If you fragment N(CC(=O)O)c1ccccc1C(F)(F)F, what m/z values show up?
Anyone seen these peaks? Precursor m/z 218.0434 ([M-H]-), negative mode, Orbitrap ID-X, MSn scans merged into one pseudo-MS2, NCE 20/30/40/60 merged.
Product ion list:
68.9955	28
114.0347	9
134.0407	100
145.0266	80
174.0530	20
189.0163	4
218.0425	40
